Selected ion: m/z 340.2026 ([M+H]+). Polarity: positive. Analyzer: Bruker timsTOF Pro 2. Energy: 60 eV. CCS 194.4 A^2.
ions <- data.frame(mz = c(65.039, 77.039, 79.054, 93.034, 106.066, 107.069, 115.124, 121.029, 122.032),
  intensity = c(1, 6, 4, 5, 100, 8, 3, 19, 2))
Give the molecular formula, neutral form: C20H25N3O2. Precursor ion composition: C20H26N3O2+. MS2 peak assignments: 121.029 C7H5O2+, 106.066 C7H8N+, 93.034 C6H5O+, 79.054 C6H7+, 77.039 C6H5+. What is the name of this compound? N-{4-[(4-ethylpiperazin-1-yl)methyl]phenyl}-2-hydroxybenzamide. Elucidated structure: CCN1CCN(Cc2ccc(NC(=O)c3ccccc3O)cc2)CC1.
